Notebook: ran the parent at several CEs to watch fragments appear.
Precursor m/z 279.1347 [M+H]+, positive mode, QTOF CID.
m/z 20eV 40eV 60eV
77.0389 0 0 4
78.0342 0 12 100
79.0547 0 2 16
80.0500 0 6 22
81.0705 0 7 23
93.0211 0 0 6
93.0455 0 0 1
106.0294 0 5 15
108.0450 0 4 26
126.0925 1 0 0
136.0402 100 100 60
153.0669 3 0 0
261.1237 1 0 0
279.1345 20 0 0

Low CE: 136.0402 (C7H6NO2+) most intense. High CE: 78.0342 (C5H4N+) most intense.
1. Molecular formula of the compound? C14H18N2O4
2. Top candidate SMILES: c1cnc(OC)c(C(=O)NC2CCC(C(=O)O)CC2)c1
